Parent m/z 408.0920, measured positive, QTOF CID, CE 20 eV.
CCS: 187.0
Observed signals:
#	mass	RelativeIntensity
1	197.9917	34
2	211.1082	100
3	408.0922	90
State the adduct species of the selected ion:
[M+H]+
What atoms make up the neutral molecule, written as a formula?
C18H22BrN3O3
Identify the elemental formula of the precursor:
C18H23BrN3O3+
Assign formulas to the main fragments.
211.1082 C10H15N2O3+, 197.9917 C8H9BrN+
Rings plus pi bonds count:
9
Structure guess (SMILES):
Cc1cc(N2CC(C(=O)N3CCC(C(N)=O)CC3)CC2=O)ccc1Br
